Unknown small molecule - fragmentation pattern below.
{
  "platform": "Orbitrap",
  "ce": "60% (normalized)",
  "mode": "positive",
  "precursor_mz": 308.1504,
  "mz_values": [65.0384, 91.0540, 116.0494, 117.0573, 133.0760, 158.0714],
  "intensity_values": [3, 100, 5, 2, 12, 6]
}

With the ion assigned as [M+H]+, the free molecule has mass 308.1504 - 1.0073 = 307.1431.
How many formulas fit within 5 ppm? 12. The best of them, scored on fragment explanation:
C17H17N5O -0.6 ppm, 100%
C17H25NS2 +0.9 ppm, 86%
C12H17F4N5 +3.6 ppm, 91%
C16H21NO5 +3.7 ppm, 86%
C14H18FN5O2 -4.3 ppm, 100%
Coverage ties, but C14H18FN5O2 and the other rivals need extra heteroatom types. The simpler C17H17N5O is right (-0.6 ppm; RDBE 12).
Breaking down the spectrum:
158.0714 C9H8N3+, loss of C8H10N2O
91.0540 C7H7+, loss of C10H11N5O; benzyl/tropylium
Substructure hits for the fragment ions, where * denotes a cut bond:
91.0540 *Cc1ccccc1
Verdict: Ogerin, formula C17H17N5O, SMILES Nc1nc(NCc2ccccc2)nc(-c2ccccc2CO)n1.
